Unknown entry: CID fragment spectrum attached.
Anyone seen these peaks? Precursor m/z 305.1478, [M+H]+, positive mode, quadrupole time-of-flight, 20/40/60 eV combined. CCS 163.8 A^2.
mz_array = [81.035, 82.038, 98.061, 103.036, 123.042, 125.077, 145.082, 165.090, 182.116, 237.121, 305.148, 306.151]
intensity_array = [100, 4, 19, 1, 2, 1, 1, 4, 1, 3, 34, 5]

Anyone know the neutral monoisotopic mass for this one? 304.1399. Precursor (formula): C14H20F3N2O2+. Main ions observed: 237.121 C10H16F3N2O+, 165.090 C8H12F3+, 98.061 C5H8NO+. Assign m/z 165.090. C8H12F3+. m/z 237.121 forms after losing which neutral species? C4H4O. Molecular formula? C14H19F3N2O2. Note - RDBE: 5. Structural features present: urea; furan; trifluoromethyl. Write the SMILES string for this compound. o1cccc1CNC(=O)NC1CCCCC1CC(F)(F)F. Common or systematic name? 3-[(furan-2-yl)methyl]-1-[(1S,2S)-2-(2,2,2-trifluoroethyl)cyclohexyl]urea.
